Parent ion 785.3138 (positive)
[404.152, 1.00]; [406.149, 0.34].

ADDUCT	[2M+Na]+
NEUTRAL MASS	381.1619
FORMULA	C19H25ClFN3O2
PRECURSOR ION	C38H50Cl2F2N6NaO4+
INSTRUMENT	Bruker timsTOF Pro 2
COLLISION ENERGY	20 eV
CCS	274.3
